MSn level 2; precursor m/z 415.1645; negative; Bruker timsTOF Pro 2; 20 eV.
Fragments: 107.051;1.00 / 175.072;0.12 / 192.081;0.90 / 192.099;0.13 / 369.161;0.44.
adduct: [M+HCOO]-
candidate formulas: C12H19F5N8 (+2.7 ppm), C16H26N4O4S (-3.2 ppm), C19H28ClFN2S (+4.7 ppm), C19H25F3N2S (-7.4 ppm), C18H28Cl2N4 (-7.6 ppm); 76 CHNOPSFCl formulas within 10 ppm
formula: C16H26N4O4S
precursor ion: C17H27N4O6S-
fragments: 369.161 C16H25N4O4S-, 192.081 C6H14N3O2S-, 107.051 C7H7O-
groups: sulfonamide, urea, benzene ring, piperazine
smiles: Cc1cccc(OCCNC(=O)N2CCN(S(=O)(=O)N(C)C)CC2)c1
name: 4-(dimethylsulfamoyl)-N-[2-(3-methylphenoxy)ethyl]piperazine-1-carboxamide
